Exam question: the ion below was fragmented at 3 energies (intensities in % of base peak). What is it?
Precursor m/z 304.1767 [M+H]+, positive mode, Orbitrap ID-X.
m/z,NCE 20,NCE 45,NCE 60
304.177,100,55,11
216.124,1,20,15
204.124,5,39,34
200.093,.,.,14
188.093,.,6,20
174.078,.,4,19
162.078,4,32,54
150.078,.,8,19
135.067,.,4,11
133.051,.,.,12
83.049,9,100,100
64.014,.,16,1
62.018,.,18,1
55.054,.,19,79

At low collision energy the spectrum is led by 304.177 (C15H22N5O2+); at high energy, 83.049 (C5H7O+) takes over.
- Assign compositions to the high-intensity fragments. 216.124 C11H14N5+, 204.124 C10H14N5+, 200.093 C10H10N5+, 188.093 C9H10N5+, 174.078 C8H8N5+, 162.078 C7H8N5+, 150.078 C6H8N5+, 135.067 C6H7N4+
- Give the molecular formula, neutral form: C15H21N5O2
- Structure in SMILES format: Cn1ncc2c(N3CC(C)(C)OC4(CCOC4)C3)ncnc21
